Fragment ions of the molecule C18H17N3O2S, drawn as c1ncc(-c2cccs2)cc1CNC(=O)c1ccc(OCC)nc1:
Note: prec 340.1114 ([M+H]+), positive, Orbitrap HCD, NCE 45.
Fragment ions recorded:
95.0126 0.16, 122.0234 0.64 C6H4NO2+, 150.0547 0.42 C8H8NO2+, 173.0295 0.03 C10H7NS+, 174.0370 0.71 C10H8NS+, 189.0480 0.06 C10H9N2S+, 191.0636 0.65 C10H11N2S+, 192.0476 0.03, 294.0696 0.09 C16H12N3OS+, 312.0801 1.00 C16H14N3O2S+, 340.1109 0.12 C18H18N3O2S+
